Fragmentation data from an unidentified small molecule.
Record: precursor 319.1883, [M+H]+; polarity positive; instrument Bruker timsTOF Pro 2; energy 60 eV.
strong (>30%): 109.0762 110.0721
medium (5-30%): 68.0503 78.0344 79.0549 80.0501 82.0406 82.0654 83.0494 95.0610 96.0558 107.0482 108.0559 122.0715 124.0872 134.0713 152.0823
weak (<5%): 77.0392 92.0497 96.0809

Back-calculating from [M+H]+, 319.1883 - 1.0073 yields a neutral mass of 318.1810 Da.
Formula: C15H22N6O2, +1.9 ppm, RDBE 8 (one of 24 candidates at 10 ppm).
Given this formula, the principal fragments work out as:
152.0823 C7H10N3O+, loss of C8H13N3O
124.0872 C6H10N3+, loss of C9H13N3O2
122.0715 C6H8N3+, loss of C9H15N3O2
110.0721 C5H8N3+, loss of C10H15N3O2
109.0762 C6H9N2+, loss of C9H14N4O2
108.0559 C5H6N3+, loss of C10H17N3O2
82.0654 C5H8N+, loss of C10H15N5O2
82.0406 C3H4N3+, loss of C12H19N3O2
68.0503 C4H6N+, loss of C11H17N5O2
Putative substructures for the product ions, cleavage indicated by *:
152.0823 *CC1OCCC1c1ncn[nH]1
110.0721 *CCC(*)c1ncn[nH]1
109.0762 *Cn1nc(C)cc1C
108.0559 *CCC(*)c1ncn[nH]1
The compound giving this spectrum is 2-(3,5-dimethyl-1H-pyrazol-1-yl)-N-methyl-N-{[(2S,3S)-3-(1H-1,2,4-triazol-5-yl)oxolan-2-yl]methyl}acetamide, C15H22N6O2, SMILES Cc1cc(C)n(CC(=O)N(C)CC2OCCC2c2ncn[nH]2)n1.
Remember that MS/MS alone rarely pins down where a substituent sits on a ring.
